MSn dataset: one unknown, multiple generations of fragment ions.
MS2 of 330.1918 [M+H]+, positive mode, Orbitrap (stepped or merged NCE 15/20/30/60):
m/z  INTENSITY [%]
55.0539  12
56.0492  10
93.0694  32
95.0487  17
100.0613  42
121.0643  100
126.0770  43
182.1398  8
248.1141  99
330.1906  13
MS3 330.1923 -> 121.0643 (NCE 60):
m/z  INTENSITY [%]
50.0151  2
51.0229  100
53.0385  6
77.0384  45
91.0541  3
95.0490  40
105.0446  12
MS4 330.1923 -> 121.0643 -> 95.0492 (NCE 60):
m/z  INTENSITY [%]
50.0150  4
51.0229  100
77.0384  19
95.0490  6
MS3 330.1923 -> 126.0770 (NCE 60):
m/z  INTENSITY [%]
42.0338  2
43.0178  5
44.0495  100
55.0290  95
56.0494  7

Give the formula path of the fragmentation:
C17H24N5O2+ -(C9H15N5O)-> C8H9O+ -(C2H2)-> C6H7O+
C17H24N5O2+ -(C13H16O2)-> C4H8N5+
Formula: C17H23N5O2
Smiles: CC(Oc1ccccc1)C(=O)NCc1nnnn1C1CCCCC1
